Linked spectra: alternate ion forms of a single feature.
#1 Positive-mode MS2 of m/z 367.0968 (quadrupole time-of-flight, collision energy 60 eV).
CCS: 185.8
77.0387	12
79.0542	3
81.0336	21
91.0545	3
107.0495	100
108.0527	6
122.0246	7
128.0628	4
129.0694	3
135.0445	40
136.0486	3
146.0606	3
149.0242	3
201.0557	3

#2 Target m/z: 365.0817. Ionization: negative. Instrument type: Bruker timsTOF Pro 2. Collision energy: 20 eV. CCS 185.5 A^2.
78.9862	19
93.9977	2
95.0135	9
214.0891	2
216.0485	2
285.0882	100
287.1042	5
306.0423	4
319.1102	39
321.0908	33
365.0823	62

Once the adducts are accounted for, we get 366.0895 from 367.0968 as [M+H]+, 366.0890 from 365.0817 as [M-H]-.
FORMULA: C16H18N2O6S
FRAGMENTS: from the [M+H]+ precursor, 135.0445 C8H7O2+; 122.0246 C6H4NO2+; 107.0495 C7H7O+; 81.0336 C5H5O+; 77.0387 C6H5+
SMILES: c1cc(C(=O)O)ccc1CN(C)C(=O)c1ccc(CNS(C)(=O)=O)o1
